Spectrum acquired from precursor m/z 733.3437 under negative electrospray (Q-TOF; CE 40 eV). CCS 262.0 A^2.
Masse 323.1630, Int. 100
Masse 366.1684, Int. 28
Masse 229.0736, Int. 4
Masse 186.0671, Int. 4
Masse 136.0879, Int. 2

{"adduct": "[2M-H]-", "formula": "C18H21N7O2", "smiles": "Cc1nnc(C(NC(=O)c2cc(C(N)=O)n(-c3ccccc3)n2)C(C)C)[nH]1"}
